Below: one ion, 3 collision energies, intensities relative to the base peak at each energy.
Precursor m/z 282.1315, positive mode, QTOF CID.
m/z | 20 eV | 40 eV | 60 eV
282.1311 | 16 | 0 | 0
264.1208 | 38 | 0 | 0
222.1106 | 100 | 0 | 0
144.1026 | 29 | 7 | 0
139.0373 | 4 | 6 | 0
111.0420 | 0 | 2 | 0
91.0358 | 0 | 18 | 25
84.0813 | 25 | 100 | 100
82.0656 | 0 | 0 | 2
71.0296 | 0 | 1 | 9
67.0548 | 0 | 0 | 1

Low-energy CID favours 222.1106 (C10H15F3NO+), whereas high-energy CID favours 84.0813 (C5H10N+).
ADDUCT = [M+H]+
FORMULA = C12H18F3NO3
SMILES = CC(CC(=O)N1CCCCC1CC(=O)O)C(F)(F)F
